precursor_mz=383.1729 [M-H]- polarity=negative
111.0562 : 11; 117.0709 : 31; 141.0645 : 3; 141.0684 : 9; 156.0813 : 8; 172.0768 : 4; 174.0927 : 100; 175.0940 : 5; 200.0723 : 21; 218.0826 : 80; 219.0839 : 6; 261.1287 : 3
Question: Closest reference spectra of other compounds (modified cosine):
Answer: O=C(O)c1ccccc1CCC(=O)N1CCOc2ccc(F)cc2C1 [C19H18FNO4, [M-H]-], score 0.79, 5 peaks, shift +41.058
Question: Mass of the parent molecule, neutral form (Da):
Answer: 384.1798
Question: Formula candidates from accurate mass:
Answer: C20H24N4O4 (+1.1 ppm), C19H28O8 (+4.6 ppm), C14H26F2N4O6 (-4.9 ppm), C22H28ClF3 (-7.8 ppm); 82 CHNOPSFCl formulas within 10 ppm
Question: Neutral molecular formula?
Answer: C20H24N4O4
Question: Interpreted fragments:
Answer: 218.0826 C12H12NO3-; 200.0723 C12H10NO2-; 174.0927 C11H12NO-; 117.0709 C9H9-; 111.0562 C5H7N2O-
Question: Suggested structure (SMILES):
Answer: Cc1noc(C2C(C)OCCN2C(=O)CNC(=O)c2ccc3c(c2)CCC3)n1
Question: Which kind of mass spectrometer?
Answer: Bruker timsTOF Pro 2
Question: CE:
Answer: 40 eV
Question: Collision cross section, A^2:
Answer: 196.5
